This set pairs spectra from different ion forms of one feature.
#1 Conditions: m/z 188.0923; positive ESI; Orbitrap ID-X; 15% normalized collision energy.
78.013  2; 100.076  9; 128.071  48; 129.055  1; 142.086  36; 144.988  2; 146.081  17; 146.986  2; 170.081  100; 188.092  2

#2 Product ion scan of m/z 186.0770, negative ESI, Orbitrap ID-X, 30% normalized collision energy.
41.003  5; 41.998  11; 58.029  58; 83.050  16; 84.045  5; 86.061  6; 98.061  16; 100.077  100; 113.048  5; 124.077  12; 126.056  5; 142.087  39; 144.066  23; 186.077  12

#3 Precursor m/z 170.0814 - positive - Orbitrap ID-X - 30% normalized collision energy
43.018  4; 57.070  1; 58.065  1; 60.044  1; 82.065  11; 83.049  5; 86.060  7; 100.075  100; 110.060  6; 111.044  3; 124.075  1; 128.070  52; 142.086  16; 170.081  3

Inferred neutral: 187.0850 from 188.0923 as [M+H]+, 187.0843 from 186.0770 as [M-H]-, 187.0847 from 170.0814 as [M+H-H2O]+
Chemical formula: C8H13NO4. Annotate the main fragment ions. from the [M+H]+ precursor, 170.081 C8H12NO3+; 146.081 C6H12NO3+; 142.086 C7H12NO2+; 128.071 C6H10NO2+; 100.076 C5H10NO+. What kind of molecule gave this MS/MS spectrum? Keto acids and derivatives / Medium-chain keto acids and derivatives. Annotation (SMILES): O=C(C)NC(C)C(=O)CCC(=O)O. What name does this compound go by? Alaremycin 2.
